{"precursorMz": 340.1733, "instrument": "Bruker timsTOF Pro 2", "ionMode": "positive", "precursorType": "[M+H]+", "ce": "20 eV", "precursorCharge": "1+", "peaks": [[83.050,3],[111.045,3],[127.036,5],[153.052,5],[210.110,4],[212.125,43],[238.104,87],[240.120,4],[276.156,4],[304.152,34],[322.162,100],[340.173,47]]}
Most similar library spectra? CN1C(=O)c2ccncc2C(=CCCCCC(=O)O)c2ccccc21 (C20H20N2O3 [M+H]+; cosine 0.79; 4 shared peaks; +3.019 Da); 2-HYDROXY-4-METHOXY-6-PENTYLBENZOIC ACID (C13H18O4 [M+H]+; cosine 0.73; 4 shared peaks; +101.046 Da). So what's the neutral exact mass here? 339.1646. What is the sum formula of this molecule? C18H23F2NO3. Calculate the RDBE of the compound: 7. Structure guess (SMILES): O=C(C(O)C1(O)CCC1)N1CCC(Cc2cc(F)ccc2F)CC1.
